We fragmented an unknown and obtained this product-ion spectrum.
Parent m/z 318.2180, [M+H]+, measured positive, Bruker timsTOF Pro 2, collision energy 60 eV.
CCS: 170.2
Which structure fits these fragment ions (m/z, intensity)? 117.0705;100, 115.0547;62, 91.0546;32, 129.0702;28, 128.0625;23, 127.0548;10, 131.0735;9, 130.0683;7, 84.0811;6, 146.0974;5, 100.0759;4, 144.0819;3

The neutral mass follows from [M+H]+ as 318.2180 - 1.0073 = 317.2107 Da.
Formula: C18H27N3O2, +1.2 ppm, RDBE 7 (one of 12 candidates at 10 ppm).
Reading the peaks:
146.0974 C10H12N+, loss of C8H16N2O2
131.0735 C9H9N+, loss of C9H19N2O2
129.0702 C10H9+, loss of C8H19N3O2
128.0625 C10H8+, loss of C8H20N3O2
127.0548 C10H7+, loss of C8H21N3O2
117.0705 C9H9+, loss of C9H19N3O2
115.0547 C9H7+, loss of C9H21N3O2
91.0546 C7H7+, loss of C11H21N3O2; benzyl/tropylium
84.0811 C5H10N+, loss of C13H18N2O2
Proposed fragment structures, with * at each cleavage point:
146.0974 *Cc1cccc2c1CCNC2
131.0735 *c1cccc2c1CCNC2
84.0811 *CC(*)CN(C)C
With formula C18H27N3O2, the structure that explains the spectrum is CN(C)CC1CN(C(=O)Cc2cccc3c2CCNC3)CCO1.
